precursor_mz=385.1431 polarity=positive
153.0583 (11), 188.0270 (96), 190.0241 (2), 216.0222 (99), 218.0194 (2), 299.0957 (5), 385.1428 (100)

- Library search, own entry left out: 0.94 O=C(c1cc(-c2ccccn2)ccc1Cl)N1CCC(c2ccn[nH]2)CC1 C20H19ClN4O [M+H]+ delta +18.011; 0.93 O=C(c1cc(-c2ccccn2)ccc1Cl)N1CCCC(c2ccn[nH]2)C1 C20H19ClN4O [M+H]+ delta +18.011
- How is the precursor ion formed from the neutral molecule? [M+H]+
- Exact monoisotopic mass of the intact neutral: 384.1353
- Possible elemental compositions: C20H21ClN4O2 (+1.4 ppm), C10H21FN8O5S (+4.8 ppm), C15H18F6N4O (-6.9 ppm), C16H25N4O3PS (-7.0 ppm), C19H26FO3PS (+8.8 ppm); 129 CHNOPSFCl formulas within 10 ppm
- Deduce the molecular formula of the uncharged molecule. C20H21ClN4O2
- Main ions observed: 299.0957 C17H16ClN2O+, 216.0222 C12H7ClNO+, 188.0270 C11H7ClN+, 153.0583 C11H7N+
- Fragment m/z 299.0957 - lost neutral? C3H6N2O
- Top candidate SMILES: O=C(c1cc(-c2ccccn2)ccc1Cl)N1CCCC(N2CCNC2=O)C1
- Which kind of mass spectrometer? Bruker timsTOF Pro 2
- Which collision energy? 20/40/60 eV combined
- CCS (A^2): 186.9
